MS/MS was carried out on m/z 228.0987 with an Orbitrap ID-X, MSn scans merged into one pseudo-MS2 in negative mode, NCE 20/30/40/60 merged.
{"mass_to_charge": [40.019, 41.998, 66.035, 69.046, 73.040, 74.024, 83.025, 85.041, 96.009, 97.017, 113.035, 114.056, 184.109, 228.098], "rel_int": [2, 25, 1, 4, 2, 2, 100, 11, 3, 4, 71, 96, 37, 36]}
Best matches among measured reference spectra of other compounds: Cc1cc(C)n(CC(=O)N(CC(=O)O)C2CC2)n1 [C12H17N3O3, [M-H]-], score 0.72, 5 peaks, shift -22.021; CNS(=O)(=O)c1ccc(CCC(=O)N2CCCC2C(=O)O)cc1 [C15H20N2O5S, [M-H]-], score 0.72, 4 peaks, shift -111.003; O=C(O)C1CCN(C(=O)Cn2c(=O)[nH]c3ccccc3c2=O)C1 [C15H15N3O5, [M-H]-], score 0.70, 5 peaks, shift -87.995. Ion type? [M-H]-. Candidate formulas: C7H17F2N3OS (-0.3 ppm), C9H15N3O4 (-1.2 ppm), C10H16FN3S (+4.7 ppm). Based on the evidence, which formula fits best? C9H15N3O4. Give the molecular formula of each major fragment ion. 114.056 C5H8NO2-, 113.035 C4H5N2O2-, 83.025 C3H3N2O-. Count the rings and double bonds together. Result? 4. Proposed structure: NCC(=O)NCC(=O)N1CCCC1C(=O)O. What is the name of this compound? H-Gly-Gly-Pro-OH.
